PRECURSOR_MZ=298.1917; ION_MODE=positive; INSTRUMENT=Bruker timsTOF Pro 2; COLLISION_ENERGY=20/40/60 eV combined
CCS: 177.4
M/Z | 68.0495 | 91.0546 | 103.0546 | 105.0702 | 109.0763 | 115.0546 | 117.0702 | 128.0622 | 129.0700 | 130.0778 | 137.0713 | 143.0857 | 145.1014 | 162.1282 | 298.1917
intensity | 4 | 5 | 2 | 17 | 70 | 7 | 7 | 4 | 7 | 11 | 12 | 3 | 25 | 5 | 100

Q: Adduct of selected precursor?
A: [M+H]+
Q: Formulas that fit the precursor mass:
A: C18H23N3O (+1.0 ppm), C16H28NO2P (-4.5 ppm), C11H20FN9 (+6.2 ppm); 15 CHNOPSFCl formulas within 10 ppm
Q: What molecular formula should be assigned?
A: C18H23N3O
Q: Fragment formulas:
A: 145.1014 C11H13+; 137.0713 C7H9N2O+; 130.0778 C10H10+; 129.0700 C10H9+; 117.0702 C9H9+; 115.0546 C9H7+; 109.0763 C6H9N2+; 105.0702 C8H9+
Q: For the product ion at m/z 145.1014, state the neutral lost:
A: C7H11N3O
Q: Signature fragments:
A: 91.0546 = benzyl/tropylium
Q: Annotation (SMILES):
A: Cc1ccc(C2CCCN2C(=O)Cc2c(C)n[nH]c2C)cc1
